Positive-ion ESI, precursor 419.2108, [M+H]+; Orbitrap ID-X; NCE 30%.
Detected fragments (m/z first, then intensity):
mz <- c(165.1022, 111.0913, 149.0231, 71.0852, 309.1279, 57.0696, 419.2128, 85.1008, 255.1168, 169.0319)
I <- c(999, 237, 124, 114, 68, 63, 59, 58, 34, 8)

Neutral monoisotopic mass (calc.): 418.2039
Neutral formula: C21H30N4O3S
So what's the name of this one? 1-[(3,4-dimethylphenyl)sulfonyl]-4-[3-(3,4,5-trimethyl-1H-pyrazol-1-yl)propanoyl]piperazine
Enter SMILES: Cc1ccc(S(=O)(=O)N2CCN(C(=O)CCn3nc(C)c(C)c3C)CC2)cc1C
